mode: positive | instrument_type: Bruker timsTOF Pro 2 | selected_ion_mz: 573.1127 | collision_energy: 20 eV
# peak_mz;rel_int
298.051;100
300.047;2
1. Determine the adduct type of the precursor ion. [2M+Na]+
2. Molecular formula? C14H13NO3S
